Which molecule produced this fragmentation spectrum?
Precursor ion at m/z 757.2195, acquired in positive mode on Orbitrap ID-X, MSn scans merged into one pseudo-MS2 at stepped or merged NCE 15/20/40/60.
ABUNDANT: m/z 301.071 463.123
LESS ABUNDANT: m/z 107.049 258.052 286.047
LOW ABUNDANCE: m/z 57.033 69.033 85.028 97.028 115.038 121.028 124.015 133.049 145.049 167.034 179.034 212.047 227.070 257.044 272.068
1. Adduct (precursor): [M+H]+
2. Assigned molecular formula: C33H40O20
3. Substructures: phenol, alcohol, methoxy, glycoside, benzene ring
4. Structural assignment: COc1cc(O)c2c(=O)c(OC3OC(CO)C(O)C(O)C3OC3OCC(O)(CO)C3O)c(-c3ccc(OC4OC(CO)C(O)C(O)C4O)cc3)oc2c1
5. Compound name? Complanatoside b
